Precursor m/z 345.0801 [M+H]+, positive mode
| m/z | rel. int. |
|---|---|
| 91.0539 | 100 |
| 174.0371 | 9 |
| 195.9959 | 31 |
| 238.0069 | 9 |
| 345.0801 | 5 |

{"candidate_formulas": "C18H14ClFN2O2 (+0.1 ppm), C11H22ClN2O4PS (+0.5 ppm), C10H15ClF6N2O2 (+0.6 ppm), C10H16Cl2F2N6O (-0.7 ppm), C12H19Cl2F5O (-1.4 ppm); 53 CHNOPSFCl formulas within 5 ppm", "formula": "C18H14ClFN2O2", "fragments": "238.0069 C11H6ClFNO2+; 195.9959 C9H4ClFNO+; 91.0539 C7H7+", "diagnostic_ions": "91.0539 = benzyl/tropylium", "rdbe": "12", "smiles": "c1(C(=O)NCc2ccccc2)c(-c2c(F)cccc2Cl)noc1C", "name": "N-benzyl-3-(2-chloro-6-fluorophenyl)-5-methyl-1,2-oxazole-4-carboxamide", "instrument": "Orbitrap ID-X", "collision_energy": "NCE 30"}
